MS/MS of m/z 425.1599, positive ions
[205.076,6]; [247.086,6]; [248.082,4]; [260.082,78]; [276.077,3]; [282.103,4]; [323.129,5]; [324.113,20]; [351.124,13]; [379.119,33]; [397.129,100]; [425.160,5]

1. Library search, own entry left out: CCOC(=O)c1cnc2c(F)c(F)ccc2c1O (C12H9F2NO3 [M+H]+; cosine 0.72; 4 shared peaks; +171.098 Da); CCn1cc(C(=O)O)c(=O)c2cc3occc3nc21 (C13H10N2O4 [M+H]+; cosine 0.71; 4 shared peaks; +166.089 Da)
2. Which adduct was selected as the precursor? [M+H]+
3. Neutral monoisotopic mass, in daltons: 424.1535
4. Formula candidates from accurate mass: C25H20N4O3 (-2.2 ppm), C11H27Cl2FN8O4 (+2.3 ppm), C14H25FN6O6S (-3.3 ppm), C23H19F3N4O (+3.6 ppm), C12H19F3N10O4 (-3.9 ppm); 104 CHNOPSFCl formulas within 5 ppm
5. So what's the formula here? C25H20N4O3
6. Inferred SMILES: CCOC(=O)c1cccc(NC(=O)c2cnc(-c3ccccc3)nc2-c2ccncc2)c1
7. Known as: ETHYL 3-[2-PHENYL-4-(PYRIDIN-4-YL)PYRIMIDINE-5-AMIDO]BENZOATE
8. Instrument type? Orbitrap ID-X
9. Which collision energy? NCE 45%
